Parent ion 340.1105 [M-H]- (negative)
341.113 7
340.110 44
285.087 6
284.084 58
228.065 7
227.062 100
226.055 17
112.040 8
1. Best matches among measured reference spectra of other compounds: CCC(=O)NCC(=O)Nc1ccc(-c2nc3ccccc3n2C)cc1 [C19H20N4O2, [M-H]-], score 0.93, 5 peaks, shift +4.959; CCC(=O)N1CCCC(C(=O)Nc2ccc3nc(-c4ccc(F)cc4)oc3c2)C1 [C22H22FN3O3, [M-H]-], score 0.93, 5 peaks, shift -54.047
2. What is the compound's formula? C18H16FN3O3
3. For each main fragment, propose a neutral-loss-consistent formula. 284.084 C15H11FN3O2-, 227.062 C13H8FN2O-, 226.055 C13H7FN2O-, 112.040 C5H6NO2-
4. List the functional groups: amide, benzene ring, aryl fluoride
5. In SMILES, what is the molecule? CCC(=O)NCC(=O)Nc1ccc2nc(-c3ccc(F)cc3)oc2c1
6. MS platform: Bruker timsTOF Pro 2
7. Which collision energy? stepped 20/40/60 eV
8. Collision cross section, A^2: 197.2
